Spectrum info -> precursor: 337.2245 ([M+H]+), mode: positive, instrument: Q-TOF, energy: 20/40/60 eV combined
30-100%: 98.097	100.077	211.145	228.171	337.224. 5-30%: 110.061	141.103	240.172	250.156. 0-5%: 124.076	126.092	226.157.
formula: C17H28N4O3
smiles: Cc1noc(C)c1CNC(=O)N1CCC(CN2CCOCC2)CC1
